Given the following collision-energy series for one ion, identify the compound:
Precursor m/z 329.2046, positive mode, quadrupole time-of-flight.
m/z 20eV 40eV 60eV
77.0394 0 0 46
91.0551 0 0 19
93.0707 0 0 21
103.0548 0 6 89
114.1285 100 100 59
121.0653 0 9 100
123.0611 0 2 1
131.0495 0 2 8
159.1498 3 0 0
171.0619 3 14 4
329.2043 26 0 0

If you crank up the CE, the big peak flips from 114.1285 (C7H16N+) to 121.0653 (C8H9O+).
{"adduct": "[M+H]+", "fragments": "171.0619 C9H9F2O+, 121.0653 C8H9O+, 114.1285 C7H16N+, 103.0548 C8H7+", "formula": "C17H26F2N2O2", "smiles": "CNC(CC(C)(C)C)C(=O)NC(C)c1cccc(OC(F)F)c1", "name": "N-{1-[3-(difluoromethoxy)phenyl]ethyl}-4,4-dimethyl-2-(methylamino)pentanamide"}
